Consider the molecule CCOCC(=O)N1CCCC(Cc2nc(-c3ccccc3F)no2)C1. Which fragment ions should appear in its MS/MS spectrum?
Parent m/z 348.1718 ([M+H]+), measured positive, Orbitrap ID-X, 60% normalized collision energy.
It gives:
```text
58.0648 (133)
59.0488 (208)
71.0487 (157)
81.0694 (114)
96.0803 (212)
110.0960 (164)
126.0908 (381)
149.0505 (1000)
156.1014 (100)
163.0297 (87)
203.0612 (90)
```
